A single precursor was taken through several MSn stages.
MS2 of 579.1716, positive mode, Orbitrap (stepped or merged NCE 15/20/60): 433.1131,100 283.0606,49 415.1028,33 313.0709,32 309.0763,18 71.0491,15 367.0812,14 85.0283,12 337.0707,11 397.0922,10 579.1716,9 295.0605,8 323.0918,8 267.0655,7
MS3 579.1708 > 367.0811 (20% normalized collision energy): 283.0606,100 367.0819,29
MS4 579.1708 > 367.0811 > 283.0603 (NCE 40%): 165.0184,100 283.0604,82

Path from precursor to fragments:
C27H31O14+ -(C7H16O7)-> C20H15O7+ -(C4H4O2)-> C16H11O5+
adduct	[M+H]+
formula	C27H30O14
name	isovitexin 2''-O-rhamnoside
smiles	c1(-c2ccc(O)cc2)cc(=O)c2c(O)c(C3OC(CO)C(O)C(O)C3OC3OC(C)C(O)C(O)C3O)c(O)cc2o1
reported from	Tripterospermum japonicum, Tripterospermum chinense, Crataegus pinnatifida, Crataegus monogyna
